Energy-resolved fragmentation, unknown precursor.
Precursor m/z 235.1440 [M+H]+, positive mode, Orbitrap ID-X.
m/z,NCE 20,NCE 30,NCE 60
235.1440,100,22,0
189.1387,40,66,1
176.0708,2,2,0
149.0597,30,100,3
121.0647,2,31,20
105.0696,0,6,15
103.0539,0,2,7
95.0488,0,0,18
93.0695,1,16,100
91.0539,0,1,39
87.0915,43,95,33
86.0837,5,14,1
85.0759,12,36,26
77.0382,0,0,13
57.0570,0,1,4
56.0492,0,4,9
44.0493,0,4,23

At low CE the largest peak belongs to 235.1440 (C13H19N2O2+); by high CE, 93.0695 (C7H9+) is largest.
{"fragments": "189.1387 C12H17N2+, 149.0597 C9H9O2+, 121.0647 C8H9O+, 105.0696 C8H9+, 93.0695 C7H9+, 91.0539 C7H7+, 87.0915 C4H11N2+, 86.0837 C4H10N2+", "formula": "C13H18N2O2", "smiles": "Cc1cccc(C(C(=O)O)N2CCNCC2)c1"}
